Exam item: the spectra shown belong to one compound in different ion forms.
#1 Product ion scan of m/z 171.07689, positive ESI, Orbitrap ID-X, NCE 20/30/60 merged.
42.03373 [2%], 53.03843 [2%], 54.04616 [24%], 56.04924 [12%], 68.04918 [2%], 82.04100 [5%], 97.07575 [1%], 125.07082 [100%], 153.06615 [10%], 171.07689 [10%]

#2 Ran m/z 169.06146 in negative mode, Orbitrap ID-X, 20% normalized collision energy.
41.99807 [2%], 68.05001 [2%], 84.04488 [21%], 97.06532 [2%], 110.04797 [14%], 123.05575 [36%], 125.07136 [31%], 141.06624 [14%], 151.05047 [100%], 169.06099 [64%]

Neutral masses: 170.0696 from 171.07689 as [M+H]+, 170.0687 from 169.06146 as [M-H]-.
Deduce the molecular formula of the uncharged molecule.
C7H10N2O3
Determine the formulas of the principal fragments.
from the [M-H]- precursor, 151.05047 C7H7N2O2-, 125.07136 C6H9N2O-, 123.05575 C6H7N2O-, 110.04797 C5H6N2O-, 84.04488 C4H6NO-
Candidate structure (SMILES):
CC1=NN(C)C(=O)C1CC(=O)O
